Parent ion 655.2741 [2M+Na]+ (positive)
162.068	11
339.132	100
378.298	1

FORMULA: C17H20N2O4
FRAGMENTS: 339.132 C17H20N2NaO4+
INSTRUMENT: Bruker timsTOF Pro 2
COLLISION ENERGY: 60 eV
CCS: 243.8
